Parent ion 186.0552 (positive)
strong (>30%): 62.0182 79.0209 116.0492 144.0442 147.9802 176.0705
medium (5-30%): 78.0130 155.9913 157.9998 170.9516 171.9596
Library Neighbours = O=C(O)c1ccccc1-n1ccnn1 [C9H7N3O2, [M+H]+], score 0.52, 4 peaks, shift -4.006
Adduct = [M+H-H2O]+
Formula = C11H9NO3
Smiles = Cc1oc(-c2ccccc2)nc1C(=O)O
Instrument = Orbitrap ID-X
Collision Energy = NCE 20
